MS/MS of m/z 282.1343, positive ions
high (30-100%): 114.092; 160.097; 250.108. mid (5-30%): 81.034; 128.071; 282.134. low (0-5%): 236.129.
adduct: [M+H]+
formula: C14H19NO5
precursor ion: C14H20NO5+
neutral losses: CH4O (methanol) to 250.108, CH2O2 (formic acid (or H2O + CO)) to 236.129
groups: carboxylic acid, amide, methoxy, pyrrolidine, furan
smiles: C(CC(=O)N1CCCC1(COC)C(=O)O)c1ccco1
instrument: Bruker timsTOF Pro 2
collision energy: 20 eV
ccs: 156.1
